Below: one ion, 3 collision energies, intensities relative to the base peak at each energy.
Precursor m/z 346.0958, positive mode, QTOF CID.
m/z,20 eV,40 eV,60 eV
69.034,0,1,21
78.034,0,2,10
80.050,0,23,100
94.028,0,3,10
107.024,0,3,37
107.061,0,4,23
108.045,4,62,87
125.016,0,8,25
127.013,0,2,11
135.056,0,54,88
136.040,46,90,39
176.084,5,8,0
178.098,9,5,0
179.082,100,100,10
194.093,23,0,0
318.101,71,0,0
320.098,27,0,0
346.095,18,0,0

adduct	[M+H]+
formula	C17H16ClN3O3
smiles	O=C1NCCN(C(=O)c2ncoc2C2CC2)C1c1ccccc1Cl
